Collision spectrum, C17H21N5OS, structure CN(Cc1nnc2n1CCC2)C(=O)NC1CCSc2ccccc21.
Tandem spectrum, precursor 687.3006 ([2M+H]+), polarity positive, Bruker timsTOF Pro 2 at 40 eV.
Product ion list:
dominant (> 30 %) at m/z 153.114 [C7H13N4+] / 344.153 [C17H22N5OS+].
intermediate (5–30 %) at m/z 110.072 [C5H8N3+] / 149.043 [C9H9S+] / 196.120 [C8H14N5O+].
minor (≤ 5 %) at m/z 154.121.
CCS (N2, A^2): 250.3
